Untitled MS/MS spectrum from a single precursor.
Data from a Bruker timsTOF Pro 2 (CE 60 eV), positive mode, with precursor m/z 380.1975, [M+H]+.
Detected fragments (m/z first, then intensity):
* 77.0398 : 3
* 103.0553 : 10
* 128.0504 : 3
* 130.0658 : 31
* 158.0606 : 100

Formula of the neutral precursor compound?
C22H25N3O3
Report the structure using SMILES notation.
C1CC(NC(=O)c2cc(C)oc2C)CCN1C(=O)c1cn(C)c2ccccc12
